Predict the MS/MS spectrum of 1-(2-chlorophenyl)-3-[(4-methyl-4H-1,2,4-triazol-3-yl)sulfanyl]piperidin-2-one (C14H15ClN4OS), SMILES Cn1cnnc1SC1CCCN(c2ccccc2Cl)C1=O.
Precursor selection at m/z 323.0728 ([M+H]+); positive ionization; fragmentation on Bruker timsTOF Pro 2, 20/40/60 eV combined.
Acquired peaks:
productMz = [84.056,85.011,116.028,138.011,140.027,169.983,176.053,180.058,208.053,212.030,240.025,323.073];
int = [40,4,3,6,4,4,39,22,4,100,52,89];
ion = ["C3H6N3+","C4H5S+","C3H6N3S+","C7H5ClN+","C7H7ClN+","C7H5ClNS+","C10H10NS+","C10H11ClN+","C11H11ClNO+","C10H11ClNS+","C11H11ClNOS+","C14H16ClN4OS+"]
CCS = 169.2
